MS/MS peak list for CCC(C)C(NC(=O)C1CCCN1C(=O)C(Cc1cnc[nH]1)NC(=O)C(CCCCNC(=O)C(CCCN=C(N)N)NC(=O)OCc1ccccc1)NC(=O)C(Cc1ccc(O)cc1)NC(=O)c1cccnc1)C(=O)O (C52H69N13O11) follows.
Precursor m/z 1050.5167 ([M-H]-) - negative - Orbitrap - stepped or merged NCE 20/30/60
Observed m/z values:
# m/e,RelativeIntensity
156.0777,100
429.1991,48
183.1501,40
284.1028,33
942.4566,33
227.1397,31
364.1974,30
121.0405,25
119.0500,24
162.0558,22
178.0620,21
130.0872,20
1050.5159,20
153.0669,19
161.0354,18
93.0455,17
455.2044,16
198.0993,16
99.0195,14
110.0721,13
